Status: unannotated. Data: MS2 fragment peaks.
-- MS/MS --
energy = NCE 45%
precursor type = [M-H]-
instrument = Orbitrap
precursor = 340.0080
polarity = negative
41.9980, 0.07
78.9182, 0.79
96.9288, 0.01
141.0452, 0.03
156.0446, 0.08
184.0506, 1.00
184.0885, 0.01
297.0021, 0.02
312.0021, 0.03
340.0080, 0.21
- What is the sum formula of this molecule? C16H12BrN3O
- Molecular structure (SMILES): O=C(Nc1ccc(-c2ccn[nH]2)cc1)c1ccc(Br)cc1
